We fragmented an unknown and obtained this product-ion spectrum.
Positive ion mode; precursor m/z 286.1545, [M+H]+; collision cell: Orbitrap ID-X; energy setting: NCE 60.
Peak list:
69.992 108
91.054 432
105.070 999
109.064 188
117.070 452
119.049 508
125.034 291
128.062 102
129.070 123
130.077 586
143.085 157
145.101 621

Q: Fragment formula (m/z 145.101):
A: C11H13+
Q: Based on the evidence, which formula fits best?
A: C16H19N3O2
Q: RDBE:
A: 9
Q: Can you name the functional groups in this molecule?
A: urea, benzene ring, pyrrolidine
Q: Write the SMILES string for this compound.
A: N1(C(=O)Nc2cc(C)on2)CCC(c2ccccc2C)C1
